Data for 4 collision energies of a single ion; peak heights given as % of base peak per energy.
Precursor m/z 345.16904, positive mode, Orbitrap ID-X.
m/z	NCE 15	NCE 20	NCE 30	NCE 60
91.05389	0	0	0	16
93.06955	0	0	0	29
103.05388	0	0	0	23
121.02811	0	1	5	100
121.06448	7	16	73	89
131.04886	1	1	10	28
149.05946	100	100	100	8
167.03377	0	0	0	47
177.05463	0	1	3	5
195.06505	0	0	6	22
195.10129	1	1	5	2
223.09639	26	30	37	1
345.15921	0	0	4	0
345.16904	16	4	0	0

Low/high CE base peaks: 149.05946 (C9H9O2+) / 121.02811 (C7H5O2+).
Selected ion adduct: [M+H]+. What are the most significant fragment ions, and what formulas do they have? 223.09639 C12H15O4+; 195.06505 C10H11O4+; 149.05946 C9H9O2+; 131.04886 C9H7O+; 121.06448 C8H9O+; 121.02811 C7H5O2+; 103.05388 C8H7+; 93.06955 C7H9+. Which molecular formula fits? C20H24O5. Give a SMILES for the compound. c1(OCC)ccccc1C(=O)c1cc(OCC)c(OC)cc1OCC.
